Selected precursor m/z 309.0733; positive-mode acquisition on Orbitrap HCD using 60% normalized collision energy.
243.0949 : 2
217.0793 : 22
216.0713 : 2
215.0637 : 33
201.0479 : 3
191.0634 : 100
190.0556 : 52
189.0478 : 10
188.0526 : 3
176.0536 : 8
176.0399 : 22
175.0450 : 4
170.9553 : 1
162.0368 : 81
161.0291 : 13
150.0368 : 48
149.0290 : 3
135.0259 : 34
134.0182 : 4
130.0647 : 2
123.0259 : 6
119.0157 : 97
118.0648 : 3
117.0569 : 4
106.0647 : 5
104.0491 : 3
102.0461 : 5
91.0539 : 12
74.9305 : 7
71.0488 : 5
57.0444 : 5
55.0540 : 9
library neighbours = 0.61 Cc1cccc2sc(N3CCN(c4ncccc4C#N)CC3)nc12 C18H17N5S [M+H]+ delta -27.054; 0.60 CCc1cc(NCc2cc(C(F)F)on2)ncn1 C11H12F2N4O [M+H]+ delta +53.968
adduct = [M+H]+
formula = C14H16N2O2S2
precursor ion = C14H17N2O2S2+
fragments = 191.0634 C10H11N2S+; 162.0368 C9H8NS+; 119.0157 C4H7O2S+
smiles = CN(c1nc(-c2ccccc2)cs1)C1CCS(=O)(=O)C1
name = 3-[methyl(4-phenyl(1,3-thiazol-2-yl))amino]thiolane-1,1-dione
